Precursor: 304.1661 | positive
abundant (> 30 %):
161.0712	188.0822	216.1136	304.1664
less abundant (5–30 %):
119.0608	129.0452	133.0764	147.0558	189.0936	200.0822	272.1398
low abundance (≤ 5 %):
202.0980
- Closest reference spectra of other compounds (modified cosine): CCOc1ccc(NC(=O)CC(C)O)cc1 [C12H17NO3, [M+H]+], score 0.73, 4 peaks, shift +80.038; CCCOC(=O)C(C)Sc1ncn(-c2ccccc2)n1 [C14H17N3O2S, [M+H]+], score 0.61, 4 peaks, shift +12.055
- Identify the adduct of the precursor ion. [M+H]+
- Monoisotopic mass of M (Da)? 303.1583
- Which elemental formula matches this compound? C16H21N3O3
- Contained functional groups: methoxy, benzene ring, morpholine
- SMILES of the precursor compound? CCn1c(=O)c(N2CCOC(COC)C2)nc2ccccc21
- Which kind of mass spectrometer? Bruker timsTOF Pro 2
- Energy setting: stepped 20/40/60 eV
- Collision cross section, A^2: 167.2
